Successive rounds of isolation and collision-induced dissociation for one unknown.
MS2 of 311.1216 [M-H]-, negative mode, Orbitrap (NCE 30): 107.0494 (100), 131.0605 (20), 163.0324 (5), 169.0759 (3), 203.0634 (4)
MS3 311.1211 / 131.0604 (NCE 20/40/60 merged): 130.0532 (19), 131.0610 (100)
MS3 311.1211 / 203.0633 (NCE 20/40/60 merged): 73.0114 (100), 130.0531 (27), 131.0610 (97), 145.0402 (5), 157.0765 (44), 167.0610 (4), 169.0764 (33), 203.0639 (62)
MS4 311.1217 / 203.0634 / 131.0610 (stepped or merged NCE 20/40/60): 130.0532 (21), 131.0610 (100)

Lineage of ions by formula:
C18H19N2OS-, minus C10H12OS gives C8H7N2-
C18H19N2OS-, minus C7H8O gives C11H11N2S-, minus C3H4S gives C8H7N2-
formula: C18H20N2OS
smiles: c1cccc2nc(CSCCCOc3cccc(C)c3)[nH]c12
